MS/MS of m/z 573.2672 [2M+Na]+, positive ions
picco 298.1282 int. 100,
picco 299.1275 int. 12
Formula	C13H17N5O2
Fragments	298.1282 C13H17N5NaO2+
Rdbe	8
Instrument	Bruker timsTOF Pro 2
Collision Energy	20 eV
Ccs	225.1
